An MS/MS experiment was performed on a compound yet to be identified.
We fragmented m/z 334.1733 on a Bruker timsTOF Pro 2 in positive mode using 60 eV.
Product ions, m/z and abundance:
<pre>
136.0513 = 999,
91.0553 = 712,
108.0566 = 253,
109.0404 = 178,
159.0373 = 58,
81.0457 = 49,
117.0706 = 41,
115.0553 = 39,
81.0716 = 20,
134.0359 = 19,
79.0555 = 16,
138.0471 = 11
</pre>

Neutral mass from [M+H]+: 334.1733 - 1.0073 = 333.1660 Da.
32 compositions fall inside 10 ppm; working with C18H21F2N3O (+2.3 ppm; RDBE 9).
Main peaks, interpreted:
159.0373 C6H5F2N2O+, loss of C12H17N
136.0513 C6H6N3O+, loss of C12H16F2
109.0404 C5H5N2O+, loss of C13H17F2N
Observed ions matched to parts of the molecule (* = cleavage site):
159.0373 *C(=O)c1cnn(C)c1C(F)F
109.0404 *C(=O)c1cnn(C)c1*
Taken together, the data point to n1(C)ncc(C(=O)NC2CCCC2Cc2ccccc2)c1C(F)F (C18H21F2N3O).
